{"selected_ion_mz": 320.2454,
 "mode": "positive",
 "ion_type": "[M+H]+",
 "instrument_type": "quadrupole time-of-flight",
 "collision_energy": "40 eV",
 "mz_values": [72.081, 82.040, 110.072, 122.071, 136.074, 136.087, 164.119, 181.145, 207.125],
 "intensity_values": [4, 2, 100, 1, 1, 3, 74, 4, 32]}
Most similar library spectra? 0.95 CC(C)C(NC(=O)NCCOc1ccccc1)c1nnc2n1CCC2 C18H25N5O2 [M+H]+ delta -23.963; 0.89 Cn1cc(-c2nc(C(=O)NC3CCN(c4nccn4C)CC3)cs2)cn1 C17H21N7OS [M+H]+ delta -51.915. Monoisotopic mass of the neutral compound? 319.2372. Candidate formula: C17H29N5O. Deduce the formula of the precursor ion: C17H30N5O+. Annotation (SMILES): CCC1(CNC(=O)NC(c2nnc3n2CCC3)C(C)C)CCC1.
